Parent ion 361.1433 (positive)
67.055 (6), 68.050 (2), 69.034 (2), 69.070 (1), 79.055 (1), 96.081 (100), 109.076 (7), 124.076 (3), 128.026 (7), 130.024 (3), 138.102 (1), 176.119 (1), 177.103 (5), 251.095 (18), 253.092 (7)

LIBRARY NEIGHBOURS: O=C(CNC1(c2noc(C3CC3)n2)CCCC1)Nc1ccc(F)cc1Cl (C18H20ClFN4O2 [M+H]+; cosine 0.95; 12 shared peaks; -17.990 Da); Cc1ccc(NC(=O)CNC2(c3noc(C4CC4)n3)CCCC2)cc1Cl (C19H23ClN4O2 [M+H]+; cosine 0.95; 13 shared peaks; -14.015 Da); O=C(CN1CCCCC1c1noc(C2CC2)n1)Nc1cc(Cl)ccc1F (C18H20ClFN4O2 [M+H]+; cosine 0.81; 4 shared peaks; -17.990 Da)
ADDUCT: [M+H]+
CANDIDATE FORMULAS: C13H24ClF3N4S (-0.6 ppm), C13H18F2N6O4 (+0.7 ppm), C18H21ClN4O2 (+2.0 ppm), C10H19F3N6O5 (-2.4 ppm), C15H27ClF2O3S (+6.3 ppm); 94 CHNOPSFCl formulas within 10 ppm
FORMULA: C18H21ClN4O2
FRAGMENTS: 251.095 C13H16ClN2O+; 128.026 C6H7ClN+; 96.081 C6H10N+
RDBE: 10
SMILES: O=C(CNC1(c2noc(C3CC3)n2)CCCC1)Nc1ccc(Cl)cc1
NAME: N-(4-chlorophenyl)-2-{[1-(5-cyclopropyl-1,2,4-oxadiazol-3-yl)cyclopentyl]amino}acetamide
INSTRUMENT: Bruker timsTOF Pro 2
COLLISION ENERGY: 40 eV
CCS: 187.4
